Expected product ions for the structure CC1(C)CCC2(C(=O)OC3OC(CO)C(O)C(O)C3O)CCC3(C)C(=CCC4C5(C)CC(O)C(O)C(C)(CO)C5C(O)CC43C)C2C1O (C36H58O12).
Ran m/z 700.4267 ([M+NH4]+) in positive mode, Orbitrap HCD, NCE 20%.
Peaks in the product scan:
187.1482 21 [C14H19+]
217.1586 18 [C15H21O+]
245.1549 16
247.1688 16 [C16H23O2+]
249.1485 64 [C15H21O3+]
277.1808 16 [C17H25O3+]
403.2992 23
405.3173 16
421.3095 32 [C29H41O2+]
431.2950 15
437.3047 20 [C29H41O3+]
449.3054 87 [C30H41O3+]
455.3181 17
467.3157 100 [C30H43O4+]
485.3254 48 [C30H45O5+]
503.3388 40 [C30H47O6+]
